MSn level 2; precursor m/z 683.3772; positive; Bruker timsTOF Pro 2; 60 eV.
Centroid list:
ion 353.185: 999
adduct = [2M+Na]+
formula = C19H26N2O3
fragments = 353.185 C19H26N2NaO3+
